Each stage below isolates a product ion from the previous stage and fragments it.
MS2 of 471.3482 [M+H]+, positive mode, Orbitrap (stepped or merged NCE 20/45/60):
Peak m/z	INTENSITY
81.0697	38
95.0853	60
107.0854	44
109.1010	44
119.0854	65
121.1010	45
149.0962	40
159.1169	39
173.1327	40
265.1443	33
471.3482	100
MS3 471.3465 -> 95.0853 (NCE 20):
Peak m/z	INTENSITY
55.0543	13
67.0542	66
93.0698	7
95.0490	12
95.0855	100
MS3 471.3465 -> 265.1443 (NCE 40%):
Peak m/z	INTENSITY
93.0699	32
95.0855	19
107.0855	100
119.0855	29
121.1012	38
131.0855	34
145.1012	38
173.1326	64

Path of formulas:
C30H47O4+ -(C23H36O4)-> C7H11+
C30H47O4+ -(C15H26)-> C15H21O4+
1. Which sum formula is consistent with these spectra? C30H46O4
2. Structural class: Lipids and lipid-like molecules > Prenol lipids > Triterpenoids
3. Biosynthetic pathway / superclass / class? Terpenoids / Triterpenoids / Ursane and Taraxastane triterpenoids
4. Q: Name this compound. 11-Keto-beta-boswellic acid
5. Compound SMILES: CC1CCC2(C)CCC3(C)C(=CC(=O)C4C5(C)CCC(O)C(C)(C(=O)O)C5CCC43C)C2C1C
6. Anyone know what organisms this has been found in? Boswellia serrata, Boswellia sacra, among others
